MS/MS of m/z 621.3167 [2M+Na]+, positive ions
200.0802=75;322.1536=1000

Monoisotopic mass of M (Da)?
299.1634
State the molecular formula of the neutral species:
C17H21N3O2
For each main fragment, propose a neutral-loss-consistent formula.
322.1536 C17H21N3NaO2+; 200.0802 C9H11N3NaO+
Moieties:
amide; nitrile; pyridine
Give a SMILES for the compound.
N#CCCCOc1cccnc1NC(=O)C1CC2CCC1C2
MS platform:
Bruker timsTOF Pro 2
CE:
60 eV
Collision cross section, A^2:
258.3
